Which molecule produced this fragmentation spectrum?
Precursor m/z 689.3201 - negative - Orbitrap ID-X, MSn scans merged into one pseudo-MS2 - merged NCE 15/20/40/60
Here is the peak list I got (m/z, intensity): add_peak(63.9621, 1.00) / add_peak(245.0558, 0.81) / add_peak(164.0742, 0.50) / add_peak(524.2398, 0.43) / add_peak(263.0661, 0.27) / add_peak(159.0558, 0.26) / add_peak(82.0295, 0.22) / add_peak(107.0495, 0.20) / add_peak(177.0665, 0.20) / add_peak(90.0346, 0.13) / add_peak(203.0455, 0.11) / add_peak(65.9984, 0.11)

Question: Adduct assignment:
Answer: [M-H]-
Question: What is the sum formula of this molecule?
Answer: C34H50N4O9S
Question: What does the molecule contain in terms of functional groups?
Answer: lactone, lactam, sulfone, ketone, alcohol, tertiary amine, pyrrolidine
Question: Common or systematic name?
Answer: Dalfopristin
Question: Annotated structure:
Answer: CCN(CC)CCS(=O)(=O)C1CCN2C(=O)c3coc(n3)CC(=O)CC(O)C=C(C)C=CCNC(=O)C=CC(C)C(C(C)C)OC(=O)C12
